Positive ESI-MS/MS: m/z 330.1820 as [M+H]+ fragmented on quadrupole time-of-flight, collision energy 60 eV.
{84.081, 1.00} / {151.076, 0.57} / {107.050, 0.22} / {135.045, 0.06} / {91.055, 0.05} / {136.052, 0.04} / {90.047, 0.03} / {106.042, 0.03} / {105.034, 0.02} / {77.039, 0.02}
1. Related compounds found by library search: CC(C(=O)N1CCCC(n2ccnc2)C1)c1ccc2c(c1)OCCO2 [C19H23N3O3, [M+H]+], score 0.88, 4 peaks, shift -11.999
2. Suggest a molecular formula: C18H23N3O3
3. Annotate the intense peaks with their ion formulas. 151.076 C9H11O2+; 136.052 C6H6N3O+; 135.045 C8H7O2+; 107.050 C7H7O+; 91.055 C7H7+; 84.081 C5H10N+
4. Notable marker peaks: 107.050 = hydroxybenzyl; 91.055 = benzyl/tropylium; 84.081 = tetrahydropyridinium (piperidine type); 77.039 = phenyl
5. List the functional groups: amide, methoxy, benzene ring, piperidine, imidazole
6. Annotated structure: COc1ccc(CC(=O)N2CCCC(n3ccnc3)C2)cc1OC
